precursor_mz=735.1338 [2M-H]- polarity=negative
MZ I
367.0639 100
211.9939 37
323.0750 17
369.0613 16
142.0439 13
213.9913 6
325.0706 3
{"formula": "C15H17ClN4O3S", "fragments": "367.0639 C15H16ClN4O3S-, 142.0439 C5H8N3S-", "groups": "carboxylic acid, amide, thioether, benzene ring, aryl chloride", "smiles": "C(Sc1nncn1C(C)C)C(=O)NC(C(=O)O)c1ccc(Cl)cc1", "instrument": "Bruker timsTOF Pro 2", "collision_energy": "20 eV", "ccs": "254.4"}
